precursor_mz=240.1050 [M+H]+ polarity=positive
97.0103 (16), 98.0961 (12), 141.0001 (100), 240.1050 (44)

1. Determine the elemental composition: C12H17NO2S
2. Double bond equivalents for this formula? 5
3. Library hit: 5-[(2-methylpiperidin-1-yl)methyl]thiophene-2-carboxylic acid
4. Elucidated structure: CC1CCCCN1Cc1ccc(C(=O)O)s1
5. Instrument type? Orbitrap ID-X
6. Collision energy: NCE 20%
